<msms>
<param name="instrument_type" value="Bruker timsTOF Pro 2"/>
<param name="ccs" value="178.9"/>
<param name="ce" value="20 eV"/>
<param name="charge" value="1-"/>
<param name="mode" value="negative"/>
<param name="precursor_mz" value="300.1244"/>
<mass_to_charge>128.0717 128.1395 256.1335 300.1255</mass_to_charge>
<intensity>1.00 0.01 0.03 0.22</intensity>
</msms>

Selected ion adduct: [M-H]-
Possible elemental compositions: C17H19NO4 (+0.9 ppm), C15H21F2NOS (+1.6 ppm), C15H16FN5O (-7.3 ppm), C17H20ClN3 (-9.6 ppm), C13H15N7O2 (+9.8 ppm); 32 CHNOPSFCl formulas within 10 ppm
Formula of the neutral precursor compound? C17H19NO4
Which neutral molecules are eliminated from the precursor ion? CO2 (carbon dioxide) to 256.1335
What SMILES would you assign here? Cc1ccc2c(CC(=O)N3CCC(C)(C(=O)O)C3)coc2c1
